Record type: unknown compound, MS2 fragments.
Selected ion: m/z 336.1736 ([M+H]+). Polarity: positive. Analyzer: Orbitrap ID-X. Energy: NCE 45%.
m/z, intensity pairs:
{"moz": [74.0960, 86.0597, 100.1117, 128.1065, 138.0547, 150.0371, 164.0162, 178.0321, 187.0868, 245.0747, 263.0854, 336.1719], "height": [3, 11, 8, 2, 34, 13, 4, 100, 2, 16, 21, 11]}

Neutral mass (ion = [M+H]+): 336.1736 - 1.0073 = 335.1663 Da.
Mass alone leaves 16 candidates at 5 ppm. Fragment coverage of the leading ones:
C17H25N3O2S -1.3 ppm, 100%
C12H26ClN7S +1.3 ppm, 62%
C11H24F3N3O5 -1.4 ppm, 63%
The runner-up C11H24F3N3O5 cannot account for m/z 150.0371, which C17H25N3O2S explains as C8H8NS+.
Since C17H25N3O2S explains more fragment intensity than any rival, it was chosen (-1.3 ppm, RDBE 7).
My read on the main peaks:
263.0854 C13H15N2O2S+, loss of diethylamine (C4H11N)
245.0747 C13H13N2OS+, loss of C4H13NO
178.0321 C9H8NOS+, loss of C8H18N2O
150.0371 C8H8NS+, loss of C9H18N2O2
138.0547 C7H8NO2+, loss of C10H18N2S
Match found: C17H25N3O2S / CCN(CC)CCNC(=O)CC1CSc2ccccc2NC1=O
No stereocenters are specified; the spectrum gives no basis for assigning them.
